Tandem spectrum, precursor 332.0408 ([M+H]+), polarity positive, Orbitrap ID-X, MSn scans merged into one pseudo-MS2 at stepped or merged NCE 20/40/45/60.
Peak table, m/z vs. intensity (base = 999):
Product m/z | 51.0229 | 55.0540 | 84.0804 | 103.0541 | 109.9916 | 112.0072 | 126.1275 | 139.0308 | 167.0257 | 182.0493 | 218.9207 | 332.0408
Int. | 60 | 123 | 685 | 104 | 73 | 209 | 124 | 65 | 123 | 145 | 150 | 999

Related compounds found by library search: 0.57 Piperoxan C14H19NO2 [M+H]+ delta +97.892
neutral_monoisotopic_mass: 331.0339
What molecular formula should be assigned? C14H19BrClNO
Functional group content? tertiary amine, benzene ring, pyrrolidine, aryl chloride, aryl bromide
Structural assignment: Clc1cc(Br)ccc1OCCCCN1CCCC1
